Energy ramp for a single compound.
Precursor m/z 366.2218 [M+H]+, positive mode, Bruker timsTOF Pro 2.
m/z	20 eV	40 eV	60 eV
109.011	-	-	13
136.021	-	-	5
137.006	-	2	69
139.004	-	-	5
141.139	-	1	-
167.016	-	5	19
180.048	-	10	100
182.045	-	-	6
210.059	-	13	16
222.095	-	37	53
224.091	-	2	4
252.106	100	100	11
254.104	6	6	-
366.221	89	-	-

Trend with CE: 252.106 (C13H18NO2S+) dominant early, 180.048 (C9H10NOS+) dominant late.
Fragment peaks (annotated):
252.106 C13H18NO2S+; 180.048 C9H10NOS+; 167.016 C8H7O2S+; 137.006 C7H5OS+; 109.011 C6H5S+
Which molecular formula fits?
C19H31N3O2S
Structure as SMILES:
CCCN(CCN1CCN(CC)CC1)C(=O)c1cc2c(s1)CCOC2
Identify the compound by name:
N-[2-(4-ethylpiperazin-1-yl)ethyl]-N-propyl-4H,6H,7H-thieno[3,2-c]pyran-2-carboxamide
